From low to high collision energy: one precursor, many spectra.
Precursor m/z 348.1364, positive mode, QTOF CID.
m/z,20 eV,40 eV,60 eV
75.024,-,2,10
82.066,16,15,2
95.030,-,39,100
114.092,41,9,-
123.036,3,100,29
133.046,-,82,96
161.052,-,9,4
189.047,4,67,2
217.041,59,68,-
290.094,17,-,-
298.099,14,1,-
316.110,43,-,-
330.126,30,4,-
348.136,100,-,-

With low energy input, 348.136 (C17H19FN3O4+) is the prominent product ion; with high energy input, 95.030 (C6H4F+) is.
adduct: [M+H]+
formula: C17H18FN3O4
name: 2-(2-fluorophenyl)-6-[(2S,4R)-2-(hydroxymethyl)-4-methoxypyrrolidine-1-carbonyl]-2,3-dihydropyridazin-3-one
smiles: COC1CC(CO)N(C(=O)c2ccc(=O)n(-c3ccccc3F)n2)C1
